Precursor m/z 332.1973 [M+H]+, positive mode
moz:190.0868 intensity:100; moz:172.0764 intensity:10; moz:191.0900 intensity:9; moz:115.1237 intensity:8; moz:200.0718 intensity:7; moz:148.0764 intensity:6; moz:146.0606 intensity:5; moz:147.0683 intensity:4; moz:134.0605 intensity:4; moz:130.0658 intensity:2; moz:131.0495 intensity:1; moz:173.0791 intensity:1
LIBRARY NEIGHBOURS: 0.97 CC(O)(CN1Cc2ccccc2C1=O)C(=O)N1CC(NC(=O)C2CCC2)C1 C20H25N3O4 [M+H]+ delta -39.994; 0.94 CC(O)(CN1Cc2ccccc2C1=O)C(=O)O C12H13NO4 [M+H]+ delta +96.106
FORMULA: C18H25N3O3
SMILES: CN1CCCN(C(=O)C(C)(O)CN2Cc3ccccc3C2=O)CC1
INSTRUMENT: Bruker timsTOF Pro 2
COLLISION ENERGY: 40 eV
CCS: 172.7
